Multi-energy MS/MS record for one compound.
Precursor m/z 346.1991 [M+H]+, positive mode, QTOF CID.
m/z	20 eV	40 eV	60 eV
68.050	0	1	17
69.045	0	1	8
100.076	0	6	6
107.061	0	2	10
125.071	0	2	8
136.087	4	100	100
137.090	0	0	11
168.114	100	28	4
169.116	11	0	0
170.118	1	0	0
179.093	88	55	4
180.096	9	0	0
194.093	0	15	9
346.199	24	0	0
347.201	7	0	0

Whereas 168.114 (C8H14N3O+) is the most intense fragment under gentle conditions, 136.087 (C7H10N3+) prevails under harsh ones.
formula	C16H23N7O2
smiles	C1CCn2nc(C)nc2C1NC(=O)N1CCOC(Cn2cccn2)C1
